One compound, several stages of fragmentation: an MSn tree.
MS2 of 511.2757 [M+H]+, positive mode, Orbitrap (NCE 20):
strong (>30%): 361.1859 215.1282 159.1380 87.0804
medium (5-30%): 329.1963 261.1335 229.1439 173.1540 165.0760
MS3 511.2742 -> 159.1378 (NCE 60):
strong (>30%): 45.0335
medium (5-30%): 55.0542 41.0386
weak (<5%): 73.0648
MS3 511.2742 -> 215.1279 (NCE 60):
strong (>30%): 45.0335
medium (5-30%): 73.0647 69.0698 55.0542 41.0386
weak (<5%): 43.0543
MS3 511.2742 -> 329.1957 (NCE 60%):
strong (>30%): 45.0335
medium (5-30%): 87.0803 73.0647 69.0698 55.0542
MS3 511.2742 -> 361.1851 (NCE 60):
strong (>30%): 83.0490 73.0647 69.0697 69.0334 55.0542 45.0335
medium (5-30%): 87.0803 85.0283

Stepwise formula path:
C23H43O12+ -(C14H24O10)-> C9H19O2+
C23H43O12+ -(C12H24O8)-> C11H19O4+
C23H43O12+ -(C6H14O6)-> C17H29O6+
C23H43O12+ -(C6H14O4)-> C17H29O8+
Q: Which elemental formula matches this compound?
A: C23H42O12
Q: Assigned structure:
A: C(C)C(C)C(O)C(=O)OC(C(=O)OC(C(=O)OCC(O)C(O)C(O)C(O)CO)C(C)CC)C(C)C
